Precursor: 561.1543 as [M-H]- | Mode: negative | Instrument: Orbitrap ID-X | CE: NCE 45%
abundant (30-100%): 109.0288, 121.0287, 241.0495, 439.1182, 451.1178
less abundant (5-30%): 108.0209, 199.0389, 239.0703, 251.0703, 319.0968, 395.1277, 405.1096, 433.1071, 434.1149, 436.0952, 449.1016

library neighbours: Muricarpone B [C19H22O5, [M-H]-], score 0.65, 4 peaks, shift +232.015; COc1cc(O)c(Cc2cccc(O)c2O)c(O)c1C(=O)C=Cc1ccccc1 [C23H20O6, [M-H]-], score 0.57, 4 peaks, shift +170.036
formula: C34H26O8
fragments: 451.1178 C28H19O6-, 439.1182 C27H19O6-, 241.0495 C14H9O4-, 121.0287 C7H5O2-, 109.0288 C6H5O2-
class: Phenylpropanoids and polyketides > 2-arylbenzofuran flavonoids
np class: Shikimates and Phenylpropanoids / Isoflavonoids / 2-arylbenzofurans
smiles: CC1=CC2c3c(O)cc(-c4cc5ccc(O)cc5o4)cc3OC3(c4ccc(O)cc4O)Oc4cc(O)ccc4C(C1)C23
name: Albanol A
main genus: Morus
